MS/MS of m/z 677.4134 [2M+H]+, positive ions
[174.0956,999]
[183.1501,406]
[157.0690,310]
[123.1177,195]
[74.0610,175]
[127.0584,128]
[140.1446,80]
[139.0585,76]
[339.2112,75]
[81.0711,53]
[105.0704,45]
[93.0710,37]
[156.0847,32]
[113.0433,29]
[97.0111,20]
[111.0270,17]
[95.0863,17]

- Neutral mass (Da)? 338.2028
- Elemental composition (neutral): C18H30N2O2S
- Which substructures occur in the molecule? urea; thioether
- Assigned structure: O=C(NC1CCCC(C2CC2)C1)NC1CCOC2(CCSC2)C1
- What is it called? 1-(3-cyclopropylcyclohexyl)-3-{6-oxa-2-thiaspiro[4.5]decan-9-yl}urea
- Instrument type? Bruker timsTOF Pro 2
- CE: 60 eV
- CCS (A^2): 270.1
